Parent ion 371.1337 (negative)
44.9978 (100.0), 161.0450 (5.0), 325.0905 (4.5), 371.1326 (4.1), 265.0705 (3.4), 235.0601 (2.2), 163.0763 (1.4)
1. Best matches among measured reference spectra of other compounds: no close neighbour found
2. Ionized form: [M+HCOO]-
3. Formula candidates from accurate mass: C15H17F3N4O (+0.2 ppm), C16H22O7 (-3.2 ppm), C18H16F2N4 (+3.7 ppm), C12H18N6O5 (+5.0 ppm); 27 CHNOPSFCl formulas within 5 ppm
4. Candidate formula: C16H22O7
5. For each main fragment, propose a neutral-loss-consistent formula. 265.0705 C13H13O6-, 161.0450 C6H9O5-, 44.9978 CHO2-
6. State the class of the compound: Carbohydrates and carbohydrate conjugates
7. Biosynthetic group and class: Shikimates and Phenylpropanoids > Phenylpropanoids (C6-C3)
8. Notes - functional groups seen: alcohol; methoxy; glycoside; benzene ring
9. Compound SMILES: C=CCc1ccc(OC2OC(CO)C(O)C(O)C2O)c(OC)c1
10. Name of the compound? Eugenyl glucoside
11. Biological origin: Sedum sarmentosum, Salvia officinalis, Helichrysum arenarium, Celosia argentea and others
12. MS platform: Orbitrap ID-X
13. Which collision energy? NCE 15
